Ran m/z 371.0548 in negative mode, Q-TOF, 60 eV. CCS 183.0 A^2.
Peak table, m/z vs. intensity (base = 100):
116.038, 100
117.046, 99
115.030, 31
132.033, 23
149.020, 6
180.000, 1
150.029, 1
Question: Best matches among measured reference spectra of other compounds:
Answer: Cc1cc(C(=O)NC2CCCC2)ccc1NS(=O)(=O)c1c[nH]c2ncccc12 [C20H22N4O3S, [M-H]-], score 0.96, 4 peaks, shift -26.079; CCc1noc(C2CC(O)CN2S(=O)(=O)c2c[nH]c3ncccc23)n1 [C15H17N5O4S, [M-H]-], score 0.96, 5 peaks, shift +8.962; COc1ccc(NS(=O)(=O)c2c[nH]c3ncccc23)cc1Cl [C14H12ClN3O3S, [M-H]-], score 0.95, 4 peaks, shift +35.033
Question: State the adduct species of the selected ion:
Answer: [M-H]-
Question: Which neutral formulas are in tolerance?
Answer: C21H7F3N4 (-0.5 ppm), C12H14Cl2N8O2 (+1.1 ppm), C13H11F3N6O2S (+1.2 ppm), C11H15ClF2N4O6 (-7.4 ppm), C15H10ClFN8O (-7.9 ppm); 179 CHNOPSFCl formulas within 10 ppm
Question: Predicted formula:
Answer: C13H11F3N6O2S
Question: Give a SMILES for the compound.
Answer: O=S(=O)(c1c[nH]c2ncccc12)N1CCn2c(nnc2C(F)(F)F)C1
Question: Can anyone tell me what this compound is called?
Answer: 7-{1H-pyrrolo[2,3-b]pyridine-3-sulfonyl}-3-(trifluoromethyl)-5H,6H,7H,8H-[1,2,4]triazolo[4,3-a]pyrazine
